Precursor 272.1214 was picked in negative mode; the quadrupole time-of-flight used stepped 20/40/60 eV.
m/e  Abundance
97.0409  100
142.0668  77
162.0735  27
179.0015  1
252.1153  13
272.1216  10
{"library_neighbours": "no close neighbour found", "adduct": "[M-H]-", "formula": "C12H17F2N3O2", "smiles": "Cc1noc(CCNC(=O)C2CCC(F)(F)CC2)n1"}
